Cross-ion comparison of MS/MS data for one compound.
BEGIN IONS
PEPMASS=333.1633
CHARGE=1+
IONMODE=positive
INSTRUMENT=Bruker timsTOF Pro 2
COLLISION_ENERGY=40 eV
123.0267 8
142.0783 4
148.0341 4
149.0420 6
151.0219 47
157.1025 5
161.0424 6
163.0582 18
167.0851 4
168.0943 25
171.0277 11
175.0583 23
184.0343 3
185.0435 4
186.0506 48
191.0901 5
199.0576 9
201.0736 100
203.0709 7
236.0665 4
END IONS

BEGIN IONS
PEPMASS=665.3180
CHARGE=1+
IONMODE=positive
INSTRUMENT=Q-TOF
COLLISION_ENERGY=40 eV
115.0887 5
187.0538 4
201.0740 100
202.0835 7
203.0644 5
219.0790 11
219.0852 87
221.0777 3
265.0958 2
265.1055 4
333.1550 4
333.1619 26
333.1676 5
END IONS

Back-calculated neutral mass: 332.1560 from 333.1633 as [M+H]+; 332.1554 from 665.3180 as [2M+H]+.
Which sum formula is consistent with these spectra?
C18H24N2O2S
Annotate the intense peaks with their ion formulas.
from the [2M+H]+ precursor, 219.0852 C13H15OS+, 203.0644 C11H11N2S+, 201.0740 C13H13S+
Structure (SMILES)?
c1cc(SC2CCCC2)c(C(=O)N2CCNC(=O)CC2)cc1C
